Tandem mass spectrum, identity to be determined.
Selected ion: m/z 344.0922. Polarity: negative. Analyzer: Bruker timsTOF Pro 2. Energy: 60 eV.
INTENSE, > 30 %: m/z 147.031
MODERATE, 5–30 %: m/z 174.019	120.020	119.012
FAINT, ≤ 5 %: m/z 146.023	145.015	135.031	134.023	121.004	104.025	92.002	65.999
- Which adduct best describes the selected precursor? [M-H]-
- State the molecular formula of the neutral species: C16H16ClN5O2
- Structure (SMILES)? CC(c1ccccc1Cl)N(C)C(=O)Cn1[nH]cc2c(=O)ncnc1-2
